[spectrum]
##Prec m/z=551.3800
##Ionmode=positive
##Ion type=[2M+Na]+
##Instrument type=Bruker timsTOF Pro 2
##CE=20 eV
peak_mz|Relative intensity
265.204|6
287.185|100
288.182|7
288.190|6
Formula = C14H24N4O
Precursor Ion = C28H48N8NaO2+
Fragments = 287.185 C14H24N4NaO+
